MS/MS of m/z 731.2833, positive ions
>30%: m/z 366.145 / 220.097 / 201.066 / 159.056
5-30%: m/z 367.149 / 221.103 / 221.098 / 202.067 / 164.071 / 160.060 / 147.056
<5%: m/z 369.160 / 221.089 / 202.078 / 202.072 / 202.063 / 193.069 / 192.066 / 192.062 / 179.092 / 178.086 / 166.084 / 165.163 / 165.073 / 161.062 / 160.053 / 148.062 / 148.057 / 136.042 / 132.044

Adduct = [2M+H]+
Formula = C20H19N3O4
Fragments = 366.145 C20H20N3O4+; 220.097 C12H14NO3+; 201.066 C11H9N2O2+; 192.066 C10H10NO3+; 164.071 C9H10NO2+; 159.056 C9H7N2O+; 147.056 C8H7N2O+; 132.044 C8H6NO+
Smiles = O=C(CCn1ncc(=O)c2ccccc21)Nc1ccc2c(c1)OCCCO2
Instrument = Bruker timsTOF Pro 2
Collision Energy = 60 eV
Ccs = 249.5
